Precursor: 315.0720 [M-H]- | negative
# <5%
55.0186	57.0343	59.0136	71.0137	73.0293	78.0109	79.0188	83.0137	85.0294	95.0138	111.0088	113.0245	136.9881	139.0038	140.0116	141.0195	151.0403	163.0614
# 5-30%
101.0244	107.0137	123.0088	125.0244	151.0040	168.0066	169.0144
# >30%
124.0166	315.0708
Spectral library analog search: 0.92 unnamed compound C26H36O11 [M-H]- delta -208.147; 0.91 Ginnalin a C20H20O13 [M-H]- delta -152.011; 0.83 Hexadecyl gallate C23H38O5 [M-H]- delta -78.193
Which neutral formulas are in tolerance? C13H16O9 (-0.5 ppm), C16H19Cl2FO (-1.3 ppm), C14H20O4S2 (-3.2 ppm); 35 CHNOPSFCl formulas within 5 ppm
Formula: C13H16O9
Identify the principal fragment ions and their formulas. 169.0144 C7H5O5-, 168.0066 C7H4O5-, 151.0040 C7H3O4-, 125.0244 C6H5O3-, 124.0166 C6H4O3-, 123.0088 C6H3O3-, 107.0137 C6H3O2-, 101.0244 C4H5O3-
Any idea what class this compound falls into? Benzene and substituted derivatives / Benzoic acids and derivatives
Proposed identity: Ginnalin C
Canonical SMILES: OCC1OCC(OC(=O)c2cc(O)c(O)c(O)c2)C(O)C1O
Has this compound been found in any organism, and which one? Acer rubrum, Acer pycnanthum
Which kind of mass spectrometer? Orbitrap ID-X
Collision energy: merged NCE 20/45/60
